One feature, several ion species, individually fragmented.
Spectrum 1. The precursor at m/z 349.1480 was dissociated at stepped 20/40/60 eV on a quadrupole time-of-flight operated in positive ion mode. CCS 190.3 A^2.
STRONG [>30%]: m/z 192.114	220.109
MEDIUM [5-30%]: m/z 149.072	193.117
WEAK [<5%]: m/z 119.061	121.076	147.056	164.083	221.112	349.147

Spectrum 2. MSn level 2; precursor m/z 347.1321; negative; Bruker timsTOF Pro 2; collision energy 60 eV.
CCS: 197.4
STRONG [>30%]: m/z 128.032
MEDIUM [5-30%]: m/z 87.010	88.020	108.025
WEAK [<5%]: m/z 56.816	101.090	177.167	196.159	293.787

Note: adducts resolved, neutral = 348.1407 from 349.1480 as [M+H]+; 348.1394 from 347.1321 as [M-H]-.
1. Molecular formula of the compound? C17H18F2N4O2
2. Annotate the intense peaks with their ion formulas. from the [M-H]- precursor, 128.032 C6H4F2N-; 108.025 C6H3FN-
3. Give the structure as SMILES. N(C)(CC(=O)Nc1cc(F)cc(F)c1)c1ccc(C(=O)NCC)cn1
